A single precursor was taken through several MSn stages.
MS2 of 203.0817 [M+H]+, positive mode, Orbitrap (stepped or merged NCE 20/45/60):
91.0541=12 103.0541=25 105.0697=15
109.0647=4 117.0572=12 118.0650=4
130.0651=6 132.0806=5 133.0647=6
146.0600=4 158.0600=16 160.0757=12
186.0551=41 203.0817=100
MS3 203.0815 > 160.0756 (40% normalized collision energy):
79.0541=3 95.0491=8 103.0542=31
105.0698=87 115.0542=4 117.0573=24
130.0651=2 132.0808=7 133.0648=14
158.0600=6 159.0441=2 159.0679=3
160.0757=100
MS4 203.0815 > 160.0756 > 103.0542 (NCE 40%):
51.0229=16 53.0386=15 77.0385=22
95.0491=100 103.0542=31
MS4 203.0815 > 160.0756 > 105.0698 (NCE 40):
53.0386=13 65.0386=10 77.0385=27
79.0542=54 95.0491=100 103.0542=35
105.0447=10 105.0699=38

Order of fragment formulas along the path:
C11H11N2O2+ -(CHNO)-> C10H10NO+ -(C2H3NO)-> C8H7+
C11H11N2O2+ -(CHNO)-> C10H10NO+ -(C2HNO)-> C8H9+
Formula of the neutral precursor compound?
C11H10N2O2
Top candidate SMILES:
n1cc(Oc2cccc(C)c2)c[nH]c1=O
Assigned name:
Tolimidone
